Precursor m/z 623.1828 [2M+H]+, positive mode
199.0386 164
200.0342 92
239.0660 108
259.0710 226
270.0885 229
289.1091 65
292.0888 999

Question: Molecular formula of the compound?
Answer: C14H12F3N3O2
Question: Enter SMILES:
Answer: N#CCCN1C(=O)CC(c2ccc(C(F)(F)F)cc2)NC1=O
Question: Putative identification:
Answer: 3-{2,6-dioxo-4-[4-(trifluoromethyl)phenyl]-1,3-diazinan-1-yl}propanenitrile
Question: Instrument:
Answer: Bruker timsTOF Pro 2
Question: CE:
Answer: 40 eV
Question: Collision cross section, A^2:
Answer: 222.8
